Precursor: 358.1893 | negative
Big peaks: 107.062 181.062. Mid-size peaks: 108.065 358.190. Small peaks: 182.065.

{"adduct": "[M-H]-", "neutral_mass": "359.1957", "candidate_formulas": "C17H33Cl2F2N (+2.1 ppm), C18H25N5O3 (+2.3 ppm), C17H30ClN3O3 (-2.8 ppm), C18H25F4N3 (-5.2 ppm), C11H30N5O6P (+8.9 ppm); 39 CHNOPSFCl formulas within 10 ppm", "formula": "C18H25N5O3", "fragments": "107.062 C6H7N2-", "smiles": "C(NC(=O)Nc1ccncc1C)(c1nc(C(C)C)no1)C1CCOCC1", "instrument": "Bruker timsTOF Pro 2", "collision_energy": "20/40/60 eV combined", "ccs": "197.5"}
